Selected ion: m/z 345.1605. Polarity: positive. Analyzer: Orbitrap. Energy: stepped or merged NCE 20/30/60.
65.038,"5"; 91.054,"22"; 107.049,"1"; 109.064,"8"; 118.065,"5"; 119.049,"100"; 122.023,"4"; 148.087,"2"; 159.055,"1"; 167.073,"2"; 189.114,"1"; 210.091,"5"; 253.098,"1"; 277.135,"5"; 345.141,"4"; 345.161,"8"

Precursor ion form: [M+H]+. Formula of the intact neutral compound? C22H20N2O2. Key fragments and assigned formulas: 210.091 C14H12NO+; 122.023 C6H4NO2+; 119.049 C8H7O+; 118.065 C8H8N+; 91.054 C7H7+; 65.038 C5H5+. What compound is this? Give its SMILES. c1cc(C)ccc1C1=NN(C(=O)c2ccccc2C)C(c2ccco2)C1.
